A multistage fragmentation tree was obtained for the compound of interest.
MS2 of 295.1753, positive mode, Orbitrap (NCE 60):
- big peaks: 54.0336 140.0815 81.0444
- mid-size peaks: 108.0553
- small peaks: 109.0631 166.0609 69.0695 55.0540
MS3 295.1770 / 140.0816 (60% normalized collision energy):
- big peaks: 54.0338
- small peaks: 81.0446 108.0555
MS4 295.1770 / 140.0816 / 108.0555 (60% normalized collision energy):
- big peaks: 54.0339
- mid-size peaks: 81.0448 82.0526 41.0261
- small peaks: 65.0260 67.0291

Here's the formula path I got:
C14H23N4O3+, minus C8H13NO2 gives C6H10N3O+, minus CH4O gives C5H6N3+
Which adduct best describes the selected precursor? [M+H]+
Empirical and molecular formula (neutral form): C14H22N4O3
Which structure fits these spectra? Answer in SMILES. COCc1cc(NC(=O)NC2CCOC(C)(C)C2)ncn1
